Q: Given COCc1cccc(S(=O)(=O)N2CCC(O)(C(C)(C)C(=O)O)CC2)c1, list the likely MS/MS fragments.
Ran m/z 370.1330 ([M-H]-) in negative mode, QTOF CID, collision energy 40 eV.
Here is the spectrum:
69.035;0.03 [C4H5O-] 87.046;1.00 [C4H7O2-] 168.997;0.05 [C7H5O3S-] 185.027;0.20 [C8H9O3S-] 200.038;0.13 [C8H10NO3S-] 282.080;0.04 [C13H16NO4S-] 308.132;0.09 [C16H22NO3S-]
Collision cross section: 188.0
